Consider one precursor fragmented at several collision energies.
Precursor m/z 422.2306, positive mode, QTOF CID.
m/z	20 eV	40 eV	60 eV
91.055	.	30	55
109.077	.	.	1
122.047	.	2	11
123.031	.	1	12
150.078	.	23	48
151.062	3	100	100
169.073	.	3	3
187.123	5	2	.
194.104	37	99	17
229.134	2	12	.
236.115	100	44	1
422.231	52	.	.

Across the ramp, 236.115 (C10H14N5O2+) is the base peak at the low end and 151.062 (C6H7N4O+) at the high end.
Adduct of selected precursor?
[M+H]+
What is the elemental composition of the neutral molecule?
C22H27N7O2
2D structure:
Cc1nn(Cc2ccccc2)c(C)c1C1COCCN1C(=O)c1nc2n(n1)CCCN2
